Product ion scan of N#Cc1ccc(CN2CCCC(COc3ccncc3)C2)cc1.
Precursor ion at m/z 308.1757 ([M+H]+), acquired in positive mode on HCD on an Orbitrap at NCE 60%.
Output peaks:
1) 44.0494/0.021 [C2H6N+]
2) 55.0541/0.021 [C4H7+]
3) 89.0384/0.036 [C7H5+]
4) 96.0806/0.032 [C6H10N+]
5) 116.0493/1.000 [C8H6N+]
6) 159.0915/0.191 [C10H11N2+]
7) 213.1387/0.072 [C14H17N2+]
